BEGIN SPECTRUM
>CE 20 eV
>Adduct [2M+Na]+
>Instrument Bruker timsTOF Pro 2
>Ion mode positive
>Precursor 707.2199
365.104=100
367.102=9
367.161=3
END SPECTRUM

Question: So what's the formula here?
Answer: C17H18N4O2S
Question: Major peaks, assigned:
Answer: 365.104 C17H18N4NaO2S+
Question: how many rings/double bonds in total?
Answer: 11
